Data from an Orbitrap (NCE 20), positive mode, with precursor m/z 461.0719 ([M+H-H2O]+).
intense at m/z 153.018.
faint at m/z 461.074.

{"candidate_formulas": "C21H18O13 (+0.9 ppm), C21H22Cl2F2O6 (-2.0 ppm), C28H18ClF3S (-3.8 ppm); 247 CHNOPSFCl formulas within 5 ppm", "formula": "C21H18O13", "class": "Benzenoids > Benzene and substituted derivatives > Benzoic acids and derivatives", "groups": "carboxylic acid, ester, phenol, alcohol, benzene ring", "name": "3,5-Di-O-galloylshikimic acid", "smiles": "c1c(C(=O)OC2CC(C(=O)O)=CC(OC(=O)c3cc(O)c(O)c(O)c3)C2O)cc(O)c(O)c1O", "reported_from": "Castanopsis sieboldii, Castanopsis cuspidata"}
